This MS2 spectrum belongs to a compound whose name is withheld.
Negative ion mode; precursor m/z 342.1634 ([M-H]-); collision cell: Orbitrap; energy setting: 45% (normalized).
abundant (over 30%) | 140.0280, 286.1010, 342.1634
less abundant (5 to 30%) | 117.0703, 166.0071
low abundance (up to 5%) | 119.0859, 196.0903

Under [M-H]-, neutral M equals 342.1634 + 1.0073 = 343.1707 Da.
The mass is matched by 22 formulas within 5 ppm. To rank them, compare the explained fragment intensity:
C17H27FNO3P -1.7 ppm, 100%
C18H27ClFNO2 -2.2 ppm, 100%
C19H25N3OS -3.4 ppm, 100%
C13H24F3N3O4 -3.5 ppm, 95%
C9H23F2N9OS -2.2 ppm, 87%
Tied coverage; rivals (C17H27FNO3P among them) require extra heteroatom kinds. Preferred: C19H25N3OS, -3.4 ppm, RDBE 9.
Here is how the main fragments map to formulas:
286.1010 C15H16N3OS-, loss of butene (C4H8)
196.0903 C9H14N3S-, loss of C10H10O
166.0071 C6H4N3OS-, loss of C13H20
140.0280 C5H6N3S-, loss of C14H18O
117.0703 C9H9-, loss of C10H15N3OS
ID: CCC(C(=O)Nc1c2c(nn1C(C)(C)C)CSC2)c1ccccc1  FORMULA: C19H25N3OS
